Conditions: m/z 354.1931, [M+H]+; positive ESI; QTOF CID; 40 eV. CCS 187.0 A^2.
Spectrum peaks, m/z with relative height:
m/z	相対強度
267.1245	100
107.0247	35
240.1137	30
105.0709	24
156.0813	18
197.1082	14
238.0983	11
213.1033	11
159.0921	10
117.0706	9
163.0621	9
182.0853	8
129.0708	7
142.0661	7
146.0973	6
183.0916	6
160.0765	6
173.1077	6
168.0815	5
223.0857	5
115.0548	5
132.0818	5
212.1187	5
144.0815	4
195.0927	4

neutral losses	C4H9NO (morpholine) to 267.1245
formula	C19H23N5O2
rdbe	11
groups	tertiary amine, benzene ring, morpholine, pyrimidine
smiles	Cc1ccc(C(CNc2ncnc3onc(C)c23)N2CCOCC2)cc1
